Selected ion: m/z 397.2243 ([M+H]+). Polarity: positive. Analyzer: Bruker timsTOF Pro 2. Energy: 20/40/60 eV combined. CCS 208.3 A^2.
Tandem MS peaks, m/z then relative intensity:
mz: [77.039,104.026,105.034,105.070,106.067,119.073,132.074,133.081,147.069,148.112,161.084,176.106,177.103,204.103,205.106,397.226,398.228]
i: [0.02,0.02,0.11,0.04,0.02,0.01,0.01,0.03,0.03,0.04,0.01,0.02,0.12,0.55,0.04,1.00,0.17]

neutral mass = 396.2161
fragments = 204.103 C12H14NO2+; 177.103 C10H13N2O+; 105.034 C7H5O+
formula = C22H28N4O3
groups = amide; benzene ring; pyridine; morpholine
smiles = C1COCCN1c1cccc(CNC(=O)c2ccc(C(=O)N(CC)CC)cc2)n1
